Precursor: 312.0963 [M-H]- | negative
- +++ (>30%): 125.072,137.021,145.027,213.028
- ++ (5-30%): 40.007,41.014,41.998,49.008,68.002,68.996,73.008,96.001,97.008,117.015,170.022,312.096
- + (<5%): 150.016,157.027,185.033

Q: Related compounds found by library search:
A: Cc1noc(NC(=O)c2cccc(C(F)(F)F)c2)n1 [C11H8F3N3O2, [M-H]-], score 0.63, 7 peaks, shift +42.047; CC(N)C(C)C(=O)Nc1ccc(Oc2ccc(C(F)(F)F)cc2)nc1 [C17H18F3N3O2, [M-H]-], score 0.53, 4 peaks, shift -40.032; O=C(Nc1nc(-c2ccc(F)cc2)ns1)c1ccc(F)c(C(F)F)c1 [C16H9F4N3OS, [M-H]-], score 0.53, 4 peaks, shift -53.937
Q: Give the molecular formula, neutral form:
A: C14H14F3N3O2
Q: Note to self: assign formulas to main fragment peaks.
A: 213.028 C9H4F3N2O-; 145.027 C7H4F3-; 41.998 CNO-; 41.014 CHN2-; 40.007 CN2-
Q: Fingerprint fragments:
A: 41.998 = cyanate
Q: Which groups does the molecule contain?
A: amide; benzene ring; trifluoromethyl
Q: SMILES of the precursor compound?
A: CCCCC(=O)Nc1nnc(-c2ccc(C(F)(F)F)cc2)o1
Q: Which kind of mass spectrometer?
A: Orbitrap ID-X, MSn scans merged into one pseudo-MS2
Q: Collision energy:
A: NCE 20/30/40/45/60 merged
